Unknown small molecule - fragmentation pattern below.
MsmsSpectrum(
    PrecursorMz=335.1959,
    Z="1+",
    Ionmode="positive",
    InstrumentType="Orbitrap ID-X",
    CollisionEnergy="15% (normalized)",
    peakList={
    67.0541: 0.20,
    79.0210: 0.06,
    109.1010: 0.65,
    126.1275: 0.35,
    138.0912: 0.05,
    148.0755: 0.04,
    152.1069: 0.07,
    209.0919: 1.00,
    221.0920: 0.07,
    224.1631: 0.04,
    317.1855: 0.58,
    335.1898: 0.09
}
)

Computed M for [M+H]+: 335.1959 - 1.0073 = 334.1886
Got 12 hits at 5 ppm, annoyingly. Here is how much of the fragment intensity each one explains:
C13H27ClN6O2 +0.7 ppm, 78%
C16H28F2N2OS -1.2 ppm, 97%
C18H26N2O4 -1.9 ppm, 97%
Candidate C18H26N2O4 preferred (-1.9 ppm, RDBE 7); candidates such as C16H28F2N2OS achieve the same coverage only with more heteroatom kinds.
Major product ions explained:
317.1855 C18H25N2O3+, loss of water (H2O)
221.0920 C11H13N2O3+, loss of C7H14O
209.0919 C10H13N2O3+, loss of C8H14O
152.1069 C9H14NO+, loss of C9H13NO3
148.0755 C9H10NO+, loss of C9H17NO3
138.0912 C8H12NO+, loss of C10H15NO3
126.1275 C8H16N+, loss of C10H11NO4
109.1010 C8H13+, loss of C10H14N2O4
67.0541 C5H7+, loss of C13H20N2O4
Our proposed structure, COc1ccc(C)cc1NC(=O)C(=O)NCC(O)C1CCCCC1, matches the formula C18H26N2O4.
Isomeric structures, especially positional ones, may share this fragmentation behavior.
